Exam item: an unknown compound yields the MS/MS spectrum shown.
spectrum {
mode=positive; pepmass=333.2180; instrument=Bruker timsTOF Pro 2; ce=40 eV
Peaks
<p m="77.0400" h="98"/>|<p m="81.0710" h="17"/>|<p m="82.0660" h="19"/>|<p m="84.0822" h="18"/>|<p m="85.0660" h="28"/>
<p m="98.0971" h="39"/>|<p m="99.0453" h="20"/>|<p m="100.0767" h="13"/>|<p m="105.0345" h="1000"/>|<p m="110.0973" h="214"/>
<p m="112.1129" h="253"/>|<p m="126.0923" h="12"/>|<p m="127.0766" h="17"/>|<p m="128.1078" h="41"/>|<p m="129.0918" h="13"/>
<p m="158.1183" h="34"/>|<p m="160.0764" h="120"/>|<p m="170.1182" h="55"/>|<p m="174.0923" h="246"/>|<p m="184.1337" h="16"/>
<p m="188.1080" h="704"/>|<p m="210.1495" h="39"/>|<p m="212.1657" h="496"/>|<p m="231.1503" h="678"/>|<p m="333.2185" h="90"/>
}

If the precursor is [M+H]+, then M = 333.2180 - 1.0073 = 332.2107 Da.
19 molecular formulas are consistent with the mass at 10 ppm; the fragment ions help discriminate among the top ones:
C19H28N2O3 +2.2 ppm, 96%
C9H26F2N8O3 +3.4 ppm, 45%
C13H29N6O2P +5.3 ppm, 46%
C12H25FN8O2 +6.8 ppm, 49%
Fragment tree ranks C19H28N2O3 first (+2.2 ppm, RDBE 7).
MS2 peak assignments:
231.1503 C14H19N2O+, loss of C5H10O2
212.1657 C12H22NO2+, loss of C7H7NO
188.1080 C12H14NO+, loss of C7H15NO2
112.1129 C7H14N+, loss of C12H15NO3
105.0345 C7H5O+, loss of C12H24N2O2; benzoyl
Substructures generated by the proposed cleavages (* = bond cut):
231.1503 *CCN1CCC(NC(=O)c2ccccc2)CC1
212.1657 *C1CCN(CCOCC2CCCO2)CC1
188.1080 *CCC(CC*)NC(=O)c1ccccc1
112.1129 *CCN1CCC(*)CC1
Note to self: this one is O=C(NC1CCN(CCOCC2CCCO2)CC1)c1ccccc1, C19H28N2O3.
